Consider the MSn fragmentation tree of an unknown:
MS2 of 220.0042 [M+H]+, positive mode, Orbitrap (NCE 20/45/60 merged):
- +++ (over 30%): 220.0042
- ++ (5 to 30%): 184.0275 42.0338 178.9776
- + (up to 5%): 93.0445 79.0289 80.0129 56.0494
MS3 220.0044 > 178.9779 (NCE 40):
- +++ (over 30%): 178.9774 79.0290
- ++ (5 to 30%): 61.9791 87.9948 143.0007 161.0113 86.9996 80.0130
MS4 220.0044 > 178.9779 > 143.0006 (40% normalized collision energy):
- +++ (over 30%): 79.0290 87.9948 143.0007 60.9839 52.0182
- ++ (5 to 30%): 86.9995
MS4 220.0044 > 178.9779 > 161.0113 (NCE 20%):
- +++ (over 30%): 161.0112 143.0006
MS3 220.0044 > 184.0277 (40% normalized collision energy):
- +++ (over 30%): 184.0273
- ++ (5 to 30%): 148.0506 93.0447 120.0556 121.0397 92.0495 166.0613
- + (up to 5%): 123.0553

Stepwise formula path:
C7H8Cl2N3O+ -(C2H3N)-> C5H5Cl2N2O+ -(ClH)-> C5H4ClN2O+
C7H8Cl2N3O+ -(ClH)-> C7H7ClN3O+
What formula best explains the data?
C7H7Cl2N3O
Which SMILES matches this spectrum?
CN1CCOc2c(Cl)nnc(Cl)c21
Putative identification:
5,8-DICHLORO-3,4-DIHYDRO-4-METHYL-2H-PYRIDAZINO[4,5-B][1,4]OXAZINE
